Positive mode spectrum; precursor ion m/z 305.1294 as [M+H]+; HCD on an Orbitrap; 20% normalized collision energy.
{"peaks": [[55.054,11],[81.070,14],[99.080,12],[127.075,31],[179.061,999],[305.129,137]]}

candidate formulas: C16H17FN2O3 (-0.6 ppm), C10H18FN6O2P (+2.7 ppm), C11H17F5N2O2 (+3.6 ppm), C9H14F2N8O2 (+4.4 ppm); 21 CHNOPSFCl formulas within 5 ppm
formula: C16H17FN2O3
precursor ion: C16H18FN2O3+
smiles: CC1CC(C(=O)Nc2nc(-c3ccccc3F)co2)CCO1
